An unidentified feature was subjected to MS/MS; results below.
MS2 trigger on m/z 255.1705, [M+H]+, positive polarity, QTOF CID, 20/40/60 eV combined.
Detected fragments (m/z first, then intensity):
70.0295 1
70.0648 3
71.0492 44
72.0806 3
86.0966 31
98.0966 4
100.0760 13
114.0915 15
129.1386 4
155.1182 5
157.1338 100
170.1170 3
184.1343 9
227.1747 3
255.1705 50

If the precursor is [M+H]+, then M = 255.1705 - 1.0073 = 254.1632 Da.
Formula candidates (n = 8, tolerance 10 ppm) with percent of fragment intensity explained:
C13H22N2O3 +0.7 ppm, 100%
C11H24F2N2S +1.6 ppm, 19%
C10H23FN2O4 -3.8 ppm, 16%
C7H23N6O2P +4.8 ppm, 51%
C11H19FN6 -9.0 ppm, 19%
Note: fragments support C13H22N2O3 best. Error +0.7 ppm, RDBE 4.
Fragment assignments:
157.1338 C8H17N2O+, loss of C5H6O2
114.0915 C6H12NO+, loss of C7H11NO2
100.0760 C5H10NO+, loss of C8H13NO2
86.0966 C5H12N+, loss of C8H11NO3
71.0492 C4H7O+, loss of C9H16N2O2
Proposed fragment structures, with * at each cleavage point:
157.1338 *N1C(C)C(=O)N(C)C(C)C1C
86.0966 *C(C)C(C)N(*)C
71.0492 *C1CCCO1
Here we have 1,3,5,6-tetramethyl-4-[(2R)-oxolane-2-carbonyl]piperazin-2-one, C13H22N2O3, whose SMILES is C1CCOC1C(=O)N1C(C)C(=O)N(C)C(C)C1C.
Mirror-image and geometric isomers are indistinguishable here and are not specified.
